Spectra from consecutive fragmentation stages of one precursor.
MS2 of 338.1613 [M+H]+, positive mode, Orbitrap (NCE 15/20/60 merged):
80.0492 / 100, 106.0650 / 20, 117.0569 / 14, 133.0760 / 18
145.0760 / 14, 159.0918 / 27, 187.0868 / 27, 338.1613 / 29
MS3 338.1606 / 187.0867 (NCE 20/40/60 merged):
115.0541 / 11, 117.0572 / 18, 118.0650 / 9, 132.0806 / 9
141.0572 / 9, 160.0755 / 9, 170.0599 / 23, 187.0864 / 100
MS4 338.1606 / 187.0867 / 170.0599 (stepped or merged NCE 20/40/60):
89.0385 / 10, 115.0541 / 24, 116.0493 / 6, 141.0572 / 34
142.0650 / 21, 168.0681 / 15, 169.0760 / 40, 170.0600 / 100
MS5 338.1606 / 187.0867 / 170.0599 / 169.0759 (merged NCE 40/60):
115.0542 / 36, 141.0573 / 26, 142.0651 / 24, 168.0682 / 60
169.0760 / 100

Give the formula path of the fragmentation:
C18H20N5O2+, minus C7H9N3O gives C11H11N2O+, minus H3N gives C11H8NO+
Which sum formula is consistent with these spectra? C18H19N5O2
Best-matching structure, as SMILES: O=C(Cn1cccc1)N1CC(n2cc(COc3ccccc3)nn2)C1
